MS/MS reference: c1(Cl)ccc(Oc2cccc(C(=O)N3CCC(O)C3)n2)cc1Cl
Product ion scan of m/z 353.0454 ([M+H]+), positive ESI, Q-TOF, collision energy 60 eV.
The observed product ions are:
108.984 (36), 140.050 (56), 144.961 (100), 175.019 (58), 203.014 (51), 237.983 (50)
